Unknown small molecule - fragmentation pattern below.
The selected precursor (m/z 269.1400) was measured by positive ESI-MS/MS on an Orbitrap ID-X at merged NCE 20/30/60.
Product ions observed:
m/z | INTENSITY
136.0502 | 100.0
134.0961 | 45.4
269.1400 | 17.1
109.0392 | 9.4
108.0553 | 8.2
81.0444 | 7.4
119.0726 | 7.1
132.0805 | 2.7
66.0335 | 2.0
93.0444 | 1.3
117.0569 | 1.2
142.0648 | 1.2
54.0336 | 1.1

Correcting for [M+H]+, the parent compound comes out at 269.1400 - 1.0073 = 268.1327 Da.
7 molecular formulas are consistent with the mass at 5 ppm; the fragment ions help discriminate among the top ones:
C7H18ClFN8 +0.1 ppm, 31%
C15H16N4O +1.2 ppm, 100%
C12H17FN4O2 -3.1 ppm, 99%
C7H20N6O3S +3.6 ppm, 1%
The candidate C15H16N4O wins on explained fragment intensity; error +1.2 ppm, RDBE 10.
Here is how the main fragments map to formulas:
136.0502 C6H6N3O+, loss of C9H11N
134.0961 C9H12N+, loss of C6H5N3O
119.0726 C8H9N+, loss of C7H8N3O
108.0553 C5H6N3+, loss of C10H11NO
81.0444 C4H5N2+, loss of C11H12N2O
Candidate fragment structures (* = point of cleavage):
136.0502 *C(=O)Nc1cnc(C)nc1
134.0961 *N1CCc2cc(C)ccc21
119.0726 *c1ccc2c(c1)CCN2*
108.0553 *Nc1cnc(C)nc1
Solution: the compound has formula C15H16N4O and SMILES Cc1ccc2c(c1)CCN2C(=O)Nc1cnc(C)nc1.
